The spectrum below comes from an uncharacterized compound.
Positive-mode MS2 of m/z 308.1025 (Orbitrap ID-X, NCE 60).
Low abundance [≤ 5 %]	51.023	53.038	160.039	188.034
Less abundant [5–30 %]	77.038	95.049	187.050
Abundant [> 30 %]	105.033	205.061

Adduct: [M+H]+
Fragments: 187.050 C10H7N2O2+; 105.033 C7H5O+; 77.038 C6H5+
Diagnostic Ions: 105.033 = benzoyl, 77.038 = phenyl
Formula: C17H13N3O3
Groups: amide; benzene ring; pyrimidine
Smiles: Cc1nc(NC(=O)c2ccccc2)nc2cc3c(cc12)OCO3
